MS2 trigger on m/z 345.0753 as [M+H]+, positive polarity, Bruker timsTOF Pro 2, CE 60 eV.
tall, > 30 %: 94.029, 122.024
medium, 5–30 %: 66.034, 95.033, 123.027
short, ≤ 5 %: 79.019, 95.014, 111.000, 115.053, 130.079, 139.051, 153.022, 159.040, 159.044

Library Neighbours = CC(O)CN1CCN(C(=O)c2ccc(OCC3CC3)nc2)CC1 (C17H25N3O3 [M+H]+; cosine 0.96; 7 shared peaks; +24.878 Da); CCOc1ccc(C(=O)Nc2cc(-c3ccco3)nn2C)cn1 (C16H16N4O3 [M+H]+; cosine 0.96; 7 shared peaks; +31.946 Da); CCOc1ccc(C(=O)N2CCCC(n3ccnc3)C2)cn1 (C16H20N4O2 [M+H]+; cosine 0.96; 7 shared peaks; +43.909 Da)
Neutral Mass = 344.0676
Formula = C16H13ClN4O3
Rdbe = 12
Smiles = n1cc(C(=O)NCCc2nc(-c3cccc(Cl)c3)no2)ccc1O
